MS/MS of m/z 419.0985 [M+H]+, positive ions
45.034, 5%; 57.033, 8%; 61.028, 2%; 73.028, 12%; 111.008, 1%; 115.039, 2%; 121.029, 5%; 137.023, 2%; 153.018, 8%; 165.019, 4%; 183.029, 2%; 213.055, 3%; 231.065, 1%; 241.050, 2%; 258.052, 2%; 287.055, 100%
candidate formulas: C13H15F5N4O6 (+0.1 ppm), C17H18F3N2O5P (+1.6 ppm), C20H18O10 (+2.9 ppm); 125 CHNOPSFCl formulas within 5 ppm
formula: C20H18O10
fragments: 287.055 C15H11O6+; 165.019 C8H5O4+; 153.018 C7H5O4+; 73.028 C3H5O2+; 57.033 C3H5O+; 45.034 C2H5O+
neutral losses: C5H8O4 (an anhydropentose) to 287.055
diagnostic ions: 153.018 = flavonoid A-ring RDA ion (1,3A+)
class: Flavonoids / Flavonoid glycosides
np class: Shikimates and Phenylpropanoids > Flavonoids > Flavonols
groups: phenol, alcohol, glycoside, benzene ring
smiles: Oc1cc(O)c2c(=O)c(OC3OCC(O)C(O)C3O)c(-c3ccc(O)cc3)oc2c1
reported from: Rosa gallica, Rosa chinensis
instrument: Orbitrap ID-X
collision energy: merged NCE 15/20/60
